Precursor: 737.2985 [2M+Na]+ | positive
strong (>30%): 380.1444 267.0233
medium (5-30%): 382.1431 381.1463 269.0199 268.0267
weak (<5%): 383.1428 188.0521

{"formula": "C16H27N3O2S2", "smiles": "Cc1csc(C2(NS(=O)(=O)N(C)C3CCCCC3)CCCC2)n1", "instrument": "Bruker timsTOF Pro 2", "collision_energy": "40 eV", "ccs": "258.2"}
